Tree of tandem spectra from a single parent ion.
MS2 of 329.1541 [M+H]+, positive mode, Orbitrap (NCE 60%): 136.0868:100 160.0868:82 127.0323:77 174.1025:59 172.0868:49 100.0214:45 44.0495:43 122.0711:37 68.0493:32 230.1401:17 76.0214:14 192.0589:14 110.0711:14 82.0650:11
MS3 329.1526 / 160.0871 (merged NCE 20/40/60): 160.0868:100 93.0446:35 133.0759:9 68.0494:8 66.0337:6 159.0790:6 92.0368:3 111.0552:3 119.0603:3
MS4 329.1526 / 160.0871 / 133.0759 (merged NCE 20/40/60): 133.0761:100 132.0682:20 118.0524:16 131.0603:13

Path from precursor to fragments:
C16H21N6S+, minus C7H11N3S gives C9H10N3+, minus CHN gives C8H9N2+
{"formula": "C16H20N6S", "name": "2-[5-(3-cyclopropyl-1,2,4-thiadiazol-5-yl)-octahydropyrrolo[3,4-c]pyrrol-2-yl]-4-methylpyrimidine", "smiles": "Cc1ccnc(N2CC3CN(c4nc(C5CC5)ns4)CC3C2)n1"}
